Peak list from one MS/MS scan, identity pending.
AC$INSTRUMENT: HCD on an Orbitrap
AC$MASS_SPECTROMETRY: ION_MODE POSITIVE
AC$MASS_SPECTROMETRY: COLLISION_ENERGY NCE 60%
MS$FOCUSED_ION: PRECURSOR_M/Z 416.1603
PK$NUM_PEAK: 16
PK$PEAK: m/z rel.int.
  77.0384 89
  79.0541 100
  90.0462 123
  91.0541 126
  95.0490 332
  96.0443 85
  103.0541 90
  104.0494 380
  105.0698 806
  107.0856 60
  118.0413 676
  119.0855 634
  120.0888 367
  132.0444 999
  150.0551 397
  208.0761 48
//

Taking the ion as [M+H]+, the neutral mass is 416.1603 - 1.0073 = 415.1530 Da.
Considering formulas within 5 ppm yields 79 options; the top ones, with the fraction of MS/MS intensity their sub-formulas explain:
C24H21N3O4 -0.4 ppm, 100%
C15H23FN7O4P -0.7 ppm, 100%
C19H22ClN7O2 +1.6 ppm, 100%
C18H22N7O3P +2.0 ppm, 100%
C17H21N9O2S -2.1 ppm, 100%
Equal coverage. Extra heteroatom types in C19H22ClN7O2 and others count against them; C24H21N3O4 stands (-0.4 ppm, RDBE 16).
Assigned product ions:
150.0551 C8H8NO2+, loss of C16H14N2O2
132.0444 C8H6NO+, loss of C16H16N2O3
118.0413 C8H6O+, loss of C16H16N3O3
105.0698 C8H9+, loss of C16H13N3O4
104.0494 C7H6N+, loss of C17H16N2O4
Substructure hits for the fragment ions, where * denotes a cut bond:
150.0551 *Cc1ccc(C(=O)NO)cc1
132.0444 *Cc1ccc(C(=O)N*)cc1
118.0413 *Cc1ccc(C(*)=O)cc1
105.0698 *CCc1ccccc1
Confirmed: O=C(NO)c1ccc(Cn2c(=O)n(CCc3ccccc3)c(=O)c3ccccc32)cc1 (C24H21N3O4).
